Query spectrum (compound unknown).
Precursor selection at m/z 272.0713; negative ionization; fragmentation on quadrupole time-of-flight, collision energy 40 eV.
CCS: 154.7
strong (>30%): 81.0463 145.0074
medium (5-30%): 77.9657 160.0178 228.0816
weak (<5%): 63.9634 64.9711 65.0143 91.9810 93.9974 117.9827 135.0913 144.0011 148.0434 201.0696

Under [M-H]-, neutral M equals 272.0713 + 1.0073 = 273.0786 Da.
There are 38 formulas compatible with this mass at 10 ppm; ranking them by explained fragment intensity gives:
C10H15N3O4S +0.9 ppm, 100%
C9H13FN5O2P -1.9 ppm, 99%
C7H16FN3O5S -3.3 ppm, 99%
C10H15N3O4S accounts for m/z 63.9634 as O2S-, something the runner-up C9H13FN5O2P cannot do.
Fragment-based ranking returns C10H15N3O4S; error = +0.9 ppm, RDBE = 5.
Fragment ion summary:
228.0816 C9H14N3O2S-, loss of carbon dioxide (CO2)
160.0178 C4H6N3O2S-, loss of C6H8O2
145.0074 C4H5N2O2S-, loss of C6H9NO2
81.0463 C4H5N2-, loss of C6H9NO4S
77.9657 NO2S-, loss of C10H14N2O2
Fragment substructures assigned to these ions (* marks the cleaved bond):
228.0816 *C1CCCN(S(=O)(=O)c2cnn(C)c2)C1
160.0178 *N(*)S(=O)(=O)c1cnn(C)c1
145.0074 *S(=O)(=O)c1cnn(C)c1
81.0463 *c1cnn(C)c1
Structure: Cn1cc(S(=O)(=O)N2CCCC(C(=O)O)C2)cn1 (C10H15N3O4S).
